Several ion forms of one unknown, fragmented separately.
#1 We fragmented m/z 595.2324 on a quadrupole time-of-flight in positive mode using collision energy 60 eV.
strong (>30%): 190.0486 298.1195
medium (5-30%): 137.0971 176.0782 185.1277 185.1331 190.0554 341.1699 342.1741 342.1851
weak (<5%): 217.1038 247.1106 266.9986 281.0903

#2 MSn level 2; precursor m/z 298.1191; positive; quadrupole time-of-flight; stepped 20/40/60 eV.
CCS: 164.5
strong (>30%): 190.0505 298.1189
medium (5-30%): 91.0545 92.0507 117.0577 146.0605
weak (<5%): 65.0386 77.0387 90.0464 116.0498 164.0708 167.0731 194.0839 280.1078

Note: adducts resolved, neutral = 297.1126 from 595.2324 as [2M+H]+, 297.1118 from 298.1191 as [M+H]+.
{"formula": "C16H15N3O3", "fragments": "from the [2M+H]+ precursor, 298.1195 C16H16N3O3+; 281.0903 C16H13N2O3+; 190.0486 C10H8NO3+", "smiles": "O=C(NCc1cccnc1)c1ccc(N2CCOC2=O)cc1"}
